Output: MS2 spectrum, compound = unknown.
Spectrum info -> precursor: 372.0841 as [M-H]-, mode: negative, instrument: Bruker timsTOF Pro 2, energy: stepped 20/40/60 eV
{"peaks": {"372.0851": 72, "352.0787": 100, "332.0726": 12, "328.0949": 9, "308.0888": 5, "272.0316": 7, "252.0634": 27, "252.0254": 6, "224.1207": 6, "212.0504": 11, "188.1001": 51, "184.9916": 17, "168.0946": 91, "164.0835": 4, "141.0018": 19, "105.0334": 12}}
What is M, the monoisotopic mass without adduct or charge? 373.0908
Write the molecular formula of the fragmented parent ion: C15H16F2N3O4S-
Assigned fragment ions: 352.0787 C15H15FN3O4S-, 252.0634 C8H12F2N3O2S-, 188.1001 C8H12F2N3-, 168.0946 C8H11FN3-, 141.0018 C6H5O2S-
Identify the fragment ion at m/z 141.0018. C6H5O2S-
What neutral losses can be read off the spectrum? FH (hydrogen fluoride) to 352.0787
Neutral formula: C15H17F2N3O4S
What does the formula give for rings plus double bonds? 8
Substructures: carboxylic acid; sulfonamide; benzene ring; pyrazole
2D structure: CC(C)Cn1cc(NS(=O)(=O)c2cccc(C(=O)O)c2)c(C(F)F)n1
